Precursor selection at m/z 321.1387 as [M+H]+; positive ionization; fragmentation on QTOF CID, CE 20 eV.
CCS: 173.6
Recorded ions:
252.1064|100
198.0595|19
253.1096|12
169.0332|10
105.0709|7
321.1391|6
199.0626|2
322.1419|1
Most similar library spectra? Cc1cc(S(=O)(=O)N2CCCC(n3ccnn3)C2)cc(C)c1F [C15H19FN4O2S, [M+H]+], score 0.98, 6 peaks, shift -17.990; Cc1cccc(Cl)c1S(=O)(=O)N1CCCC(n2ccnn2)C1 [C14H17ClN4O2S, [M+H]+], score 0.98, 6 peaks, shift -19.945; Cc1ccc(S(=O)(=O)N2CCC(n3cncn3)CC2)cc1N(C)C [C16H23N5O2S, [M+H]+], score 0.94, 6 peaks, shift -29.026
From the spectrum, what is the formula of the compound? C15H20N4O2S
Major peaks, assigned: 252.1064 C13H18NO2S+; 198.0595 C9H12NO2S+; 169.0332 C8H9O2S+
Putative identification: 1-(2,5-dimethylbenzenesulfonyl)-3-(1H-1,2,3-triazol-1-yl)piperidine
Structure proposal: Cc1ccc(C)c(S(=O)(=O)N2CCCC(n3ccnn3)C2)c1
